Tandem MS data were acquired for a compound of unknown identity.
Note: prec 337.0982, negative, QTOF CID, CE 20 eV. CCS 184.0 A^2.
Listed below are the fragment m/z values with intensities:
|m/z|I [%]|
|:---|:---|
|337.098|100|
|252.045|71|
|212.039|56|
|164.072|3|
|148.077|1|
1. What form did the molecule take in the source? [M-H]-
2. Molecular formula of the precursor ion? C14H17N4O4S-
3. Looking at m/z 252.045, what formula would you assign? C10H10N3O3S-
4. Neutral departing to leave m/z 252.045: C4H7NO
5. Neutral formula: C14H18N4O4S
6. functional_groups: amide, sulfonamide, benzene ring
7. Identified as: N,N-dimethyl-4-[(5-propyl-1,3,4-oxadiazol-2-yl)sulfamoyl]benzamide
8. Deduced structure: CCCc1nnc(NS(=O)(=O)c2ccc(C(=O)N(C)C)cc2)o1
